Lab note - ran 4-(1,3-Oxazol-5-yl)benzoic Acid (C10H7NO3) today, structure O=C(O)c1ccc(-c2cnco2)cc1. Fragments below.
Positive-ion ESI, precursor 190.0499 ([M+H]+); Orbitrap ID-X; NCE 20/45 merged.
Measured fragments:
<peaks>
peak(190.0498, 1000) [C10H8NO3+]
peak(91.0538, 310)
peak(135.0437, 163)
peak(107.0487, 125) [C7H7O+]
peak(117.0569, 77) [C8H7N+]
peak(116.0490, 35) [C8H6N+]
</peaks>
